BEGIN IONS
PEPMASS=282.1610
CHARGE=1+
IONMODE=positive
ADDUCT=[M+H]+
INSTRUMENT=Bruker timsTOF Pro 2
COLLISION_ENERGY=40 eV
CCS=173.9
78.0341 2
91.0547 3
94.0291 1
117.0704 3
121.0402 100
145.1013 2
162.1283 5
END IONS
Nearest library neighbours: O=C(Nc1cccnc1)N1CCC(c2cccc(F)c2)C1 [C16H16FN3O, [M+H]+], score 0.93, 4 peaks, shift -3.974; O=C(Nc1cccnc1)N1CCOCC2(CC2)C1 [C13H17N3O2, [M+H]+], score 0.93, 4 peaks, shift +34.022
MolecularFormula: C17H19N3O
Precursor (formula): C17H20N3O+
Note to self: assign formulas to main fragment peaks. 162.1283 C11H16N+, 121.0402 C6H5N2O+, 91.0547 C7H7+
Which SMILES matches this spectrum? O=C(Nc1cccnc1)N1CCC(Cc2ccccc2)C1
